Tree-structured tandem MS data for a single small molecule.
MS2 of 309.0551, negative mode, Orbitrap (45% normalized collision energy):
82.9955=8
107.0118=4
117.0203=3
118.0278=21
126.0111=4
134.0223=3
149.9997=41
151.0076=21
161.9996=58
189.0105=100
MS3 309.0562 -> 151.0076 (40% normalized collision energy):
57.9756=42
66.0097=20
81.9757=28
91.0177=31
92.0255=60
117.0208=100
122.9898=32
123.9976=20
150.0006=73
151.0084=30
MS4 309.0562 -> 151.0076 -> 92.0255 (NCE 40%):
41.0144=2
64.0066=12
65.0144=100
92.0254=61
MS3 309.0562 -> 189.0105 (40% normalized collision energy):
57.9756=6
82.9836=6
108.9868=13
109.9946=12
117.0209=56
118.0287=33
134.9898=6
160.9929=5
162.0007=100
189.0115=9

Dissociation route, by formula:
C14H9N6OS- -(C9H6N2O)-> C5H3N4S- -(CHNS)-> C4H2N3-
Q: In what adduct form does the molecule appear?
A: [M-H]-
Q: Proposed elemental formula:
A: C14H10N6OS
Q: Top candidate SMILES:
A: c1ccc(-c2nnc(CSc3ncnc4nc[nH]c34)o2)cc1
